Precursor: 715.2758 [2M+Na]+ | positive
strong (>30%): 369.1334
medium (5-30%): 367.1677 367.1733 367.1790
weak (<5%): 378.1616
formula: C20H18N4O2
instrument: Bruker timsTOF Pro 2
collision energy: 40 eV
ccs: 275.2
